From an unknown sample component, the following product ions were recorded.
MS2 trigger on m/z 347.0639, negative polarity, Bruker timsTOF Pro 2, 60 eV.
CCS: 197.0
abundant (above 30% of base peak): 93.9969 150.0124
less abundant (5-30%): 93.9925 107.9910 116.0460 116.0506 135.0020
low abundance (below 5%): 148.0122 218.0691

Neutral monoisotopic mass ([M-H]-): 347.0639 + 1.0073 = 348.0712 Da
Neutral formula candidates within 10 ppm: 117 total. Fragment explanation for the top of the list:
C11H12F3N6O2P +0.1 ppm, 100%
C15H16N4O2S2 -0.8 ppm, 98%
C12H14F2N4O4S +2.3 ppm, 100%
C8H13F4N6O3P -3.2 ppm, 100%
Tie-break: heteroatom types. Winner C15H16N4O2S2 (-0.8 ppm, RDBE 10); runner-up C11H12F3N6O2P needs more element kinds.
Fragment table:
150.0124 C6H4N3S-, loss of C9H11NO2S
135.0020 C6H3N2S-, loss of C9H12N2O2S
116.0506 C8H6N-, loss of C7H9N3O2S2
93.9969 CH4NO2S-, loss of C14H11N3S
Fragment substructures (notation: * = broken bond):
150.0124 *Nc1ncnc2ccsc12
135.0020 *c1ncnc2ccsc12
116.0506 *Cc1ccccc1CN*
93.9969 *S(=O)(=O)NC
Spectrum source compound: CNS(=O)(=O)Cc1ccccc1CNc1ncnc2ccsc12, C15H16N4O2S2.
